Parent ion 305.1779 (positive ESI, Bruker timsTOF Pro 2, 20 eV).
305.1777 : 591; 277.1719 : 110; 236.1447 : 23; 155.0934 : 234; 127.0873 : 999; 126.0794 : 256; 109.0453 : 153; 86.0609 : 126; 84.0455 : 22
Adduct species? [M+H]+
Candidate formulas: C16H21FN4O (+2.2 ppm), C16H29FS2 (+3.8 ppm), C11H24N6O2S (+8.1 ppm); 17 CHNOPSFCl formulas within 10 ppm
Elemental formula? C16H21FN4O
Write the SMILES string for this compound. C(CC(C)NC1COCC1n1ccnn1)c1ccccc1F
